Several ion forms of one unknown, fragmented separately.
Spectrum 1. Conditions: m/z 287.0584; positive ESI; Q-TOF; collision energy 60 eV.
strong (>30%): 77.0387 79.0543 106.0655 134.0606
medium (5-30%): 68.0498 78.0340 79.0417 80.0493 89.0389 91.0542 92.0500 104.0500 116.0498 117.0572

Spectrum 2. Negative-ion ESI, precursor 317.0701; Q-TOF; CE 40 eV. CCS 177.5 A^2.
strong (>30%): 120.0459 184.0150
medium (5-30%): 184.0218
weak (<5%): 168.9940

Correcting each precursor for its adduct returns 318.0773 from 287.0584 as [M+H-CH3OH]+; 318.0774 from 317.0701 as [M-H]-.
{"formula": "C16H15ClN2O3", "fragments": "from the [M+H-CH3OH]+ precursor, 134.0606 C8H8NO+, 106.0655 C7H8N+, 91.0542 C7H7+, 79.0543 C6H7+, 77.0387 C6H5+", "smiles": "COC(=O)c1ccc(NCc2cccc(C(N)=O)c2)cc1Cl"}
